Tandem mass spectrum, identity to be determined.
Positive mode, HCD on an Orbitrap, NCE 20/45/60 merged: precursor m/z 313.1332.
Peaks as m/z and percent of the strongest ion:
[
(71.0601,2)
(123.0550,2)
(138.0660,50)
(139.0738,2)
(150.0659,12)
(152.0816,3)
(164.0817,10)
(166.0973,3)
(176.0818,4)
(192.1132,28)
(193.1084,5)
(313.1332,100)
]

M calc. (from [M+H]+): 313.1332 - 1.0073 = 312.1259 Da
formula_candidates=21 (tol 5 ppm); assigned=C13H20N4O3S; error=+1.0 ppm; rdbe=6
Top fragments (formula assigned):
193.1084 C9H13N4O+, loss of C4H8O2S
192.1132 C10H14N3O+, loss of C3H7NO2S
164.0817 C8H10N3O+, loss of C5H11NO2S
150.0659 C7H8N3O+, loss of C6H13NO2S
138.0660 C6H8N3O+, loss of C7H13NO2S
Fragment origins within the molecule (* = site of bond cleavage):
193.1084 *NC1CCN(c2cc(O*)ncn2)CC1
192.1132 *C1CCN(c2cc(OC)ncn2)CC1
It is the C13H20N4O3S compound drawn as COc1cc(N2CCC(NS(=O)(=O)C3CC3)CC2)ncn1.
